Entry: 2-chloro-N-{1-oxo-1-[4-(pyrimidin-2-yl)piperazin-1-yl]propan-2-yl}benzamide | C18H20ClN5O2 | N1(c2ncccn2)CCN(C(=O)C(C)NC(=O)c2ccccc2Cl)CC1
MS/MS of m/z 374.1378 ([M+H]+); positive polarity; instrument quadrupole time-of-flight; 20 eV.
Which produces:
122.0717 4 C6H8N3+
138.9950 4 C7H4ClO+
165.1142 100 C8H13N4+
182.0373 15 C9H9ClNO+
210.0323 14 C10H9ClNO2+
